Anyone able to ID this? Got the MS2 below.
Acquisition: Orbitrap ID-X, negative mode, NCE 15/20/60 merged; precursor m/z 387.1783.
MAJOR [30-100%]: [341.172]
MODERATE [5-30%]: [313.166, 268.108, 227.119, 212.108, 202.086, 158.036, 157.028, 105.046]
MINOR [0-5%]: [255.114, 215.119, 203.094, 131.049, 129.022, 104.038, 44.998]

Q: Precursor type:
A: [M+HCOO]-
Q: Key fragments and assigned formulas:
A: 341.172 C17H21N6O2-; 158.036 C8H4N3O-; 157.028 C8H3N3O-
Q: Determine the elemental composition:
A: C17H22N6O2
Q: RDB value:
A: 10
Q: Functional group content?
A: amide; benzene ring
Q: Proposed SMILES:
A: C1CCCC1CC(=O)Nc1ccc(-n2nnc(C(=O)N(C)C)n2)cc1
